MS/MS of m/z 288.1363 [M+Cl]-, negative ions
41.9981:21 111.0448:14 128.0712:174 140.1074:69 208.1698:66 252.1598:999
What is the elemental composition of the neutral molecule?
C14H23NO3
Top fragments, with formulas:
252.1598 C14H22NO3-; 140.1074 C8H14NO-; 128.0712 C6H10NO2-
What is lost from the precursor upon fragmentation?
ClH (hydrogen chloride) to 252.1598
What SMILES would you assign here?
O=C(O)C1CCC(NC(=O)C2CCCCCC2)C1
MS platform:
Orbitrap ID-X
Which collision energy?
NCE 15/20/60 merged
